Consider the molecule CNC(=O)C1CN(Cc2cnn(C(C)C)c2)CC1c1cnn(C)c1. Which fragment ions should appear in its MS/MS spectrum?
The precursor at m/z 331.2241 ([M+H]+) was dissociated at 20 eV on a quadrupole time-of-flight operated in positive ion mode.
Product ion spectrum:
peakList = {
    81.045: (10, "C4H5N2+"),
    123.092: (100, "C7H11N2+"),
    207.125: (5, "C10H15N4O+"),
    221.140: (3, "C11H17N4O+"),
    331.224: (28, "C17H27N6O+")
}
CCS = 186.2
